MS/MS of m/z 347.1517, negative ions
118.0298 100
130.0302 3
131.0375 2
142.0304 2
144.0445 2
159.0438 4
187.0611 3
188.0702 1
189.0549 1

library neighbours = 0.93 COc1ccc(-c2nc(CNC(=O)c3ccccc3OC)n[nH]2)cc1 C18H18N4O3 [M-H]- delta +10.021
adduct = [M-H]-
candidate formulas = C11H22FN8O2P (+0.7 ppm), C20H20N4O2 (+1.0 ppm), C14H26Cl2N6 (-1.8 ppm); 62 CHNOPSFCl formulas within 10 ppm
formula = C20H20N4O2
precursor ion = C20H19N4O2-
groups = amide, methoxy, benzene ring
smiles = COc1ccc(-c2nc(CNC(=O)C3(c4ccccc4)CC3)n[nH]2)cc1
instrument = Bruker timsTOF Pro 2
collision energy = 60 eV
ccs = 203.9
